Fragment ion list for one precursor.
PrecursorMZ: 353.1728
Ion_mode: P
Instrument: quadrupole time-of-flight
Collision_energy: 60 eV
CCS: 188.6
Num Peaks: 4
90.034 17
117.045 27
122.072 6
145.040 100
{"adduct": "[M+H]+", "formula": "C18H20N6O2", "smiles": "CCn1nccc1C1NC(=O)CCC1NC(=O)c1cnn2ccccc12"}
